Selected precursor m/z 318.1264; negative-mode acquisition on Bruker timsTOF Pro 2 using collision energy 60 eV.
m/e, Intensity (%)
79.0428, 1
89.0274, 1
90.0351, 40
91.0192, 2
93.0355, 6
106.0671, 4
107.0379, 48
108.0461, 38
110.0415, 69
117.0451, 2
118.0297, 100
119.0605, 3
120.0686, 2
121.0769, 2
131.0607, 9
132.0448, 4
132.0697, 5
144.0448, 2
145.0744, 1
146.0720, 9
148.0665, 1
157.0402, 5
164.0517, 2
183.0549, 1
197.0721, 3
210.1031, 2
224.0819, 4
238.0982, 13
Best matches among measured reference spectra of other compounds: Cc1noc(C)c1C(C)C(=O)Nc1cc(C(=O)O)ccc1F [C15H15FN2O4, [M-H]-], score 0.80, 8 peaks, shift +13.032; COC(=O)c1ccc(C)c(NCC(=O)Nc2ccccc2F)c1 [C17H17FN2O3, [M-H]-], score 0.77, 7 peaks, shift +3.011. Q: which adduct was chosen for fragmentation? [M-H]-. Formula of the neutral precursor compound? C16H18FN3O3. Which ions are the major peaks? 238.0982 C14H12N3O-, 146.0720 C8H8N3-, 132.0697 C8H8N2-, 131.0607 C8H7N2-, 118.0297 C7H4NO-, 110.0415 C6H5FN-, 107.0379 C6H5NO-, 90.0351 C6H4N-. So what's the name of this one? 4-fluoro-3-[2-(1,3,5-trimethyl-1H-pyrazol-4-yl)propanamido]benzoic acid. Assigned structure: Cc1nn(C)c(C)c1C(C)C(=O)Nc1cc(C(=O)O)ccc1F.
